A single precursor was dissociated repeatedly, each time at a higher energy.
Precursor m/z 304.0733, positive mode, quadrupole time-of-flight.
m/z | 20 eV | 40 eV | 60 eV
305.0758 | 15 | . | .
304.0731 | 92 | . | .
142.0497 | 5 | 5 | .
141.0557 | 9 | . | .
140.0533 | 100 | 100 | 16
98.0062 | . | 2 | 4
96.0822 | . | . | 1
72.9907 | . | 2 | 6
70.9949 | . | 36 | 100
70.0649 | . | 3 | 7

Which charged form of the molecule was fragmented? [M+H]+. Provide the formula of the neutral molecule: C12H12F3N3OS. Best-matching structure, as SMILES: CC(C)c1nc(Cn2nc(C(F)(F)F)ccc2=O)cs1.
